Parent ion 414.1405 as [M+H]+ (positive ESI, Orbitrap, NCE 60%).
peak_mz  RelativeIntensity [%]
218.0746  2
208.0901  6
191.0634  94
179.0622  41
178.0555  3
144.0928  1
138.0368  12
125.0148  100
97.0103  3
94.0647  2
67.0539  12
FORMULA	C22H24ClN3OS
SMILES	c1cc(Cl)ccc1C1(C(=O)NCCc2nc(-c3cccs3)cn2C)CCCC1
